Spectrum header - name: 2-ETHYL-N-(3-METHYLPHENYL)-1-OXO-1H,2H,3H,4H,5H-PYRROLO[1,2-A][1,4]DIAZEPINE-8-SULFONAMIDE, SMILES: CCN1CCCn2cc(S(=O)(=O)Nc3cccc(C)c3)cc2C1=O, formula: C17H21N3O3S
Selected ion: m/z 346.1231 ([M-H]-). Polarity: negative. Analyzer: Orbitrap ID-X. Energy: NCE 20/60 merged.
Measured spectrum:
41.9980 3
66.0343 3
105.0577 11
149.0712 14
176.0946 5
177.1024 22
192.0894 2
235.0537 3
318.0907 4
346.1227 100
